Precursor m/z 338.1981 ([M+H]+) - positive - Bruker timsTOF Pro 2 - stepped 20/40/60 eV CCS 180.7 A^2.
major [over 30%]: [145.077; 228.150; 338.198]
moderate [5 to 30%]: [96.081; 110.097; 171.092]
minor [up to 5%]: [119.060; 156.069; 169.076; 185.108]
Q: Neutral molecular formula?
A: C19H23N5O
Q: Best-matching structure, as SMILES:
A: CC(c1nc(C2CC2)no1)N1CCCC(c2nc3ccccc3[nH]2)C1
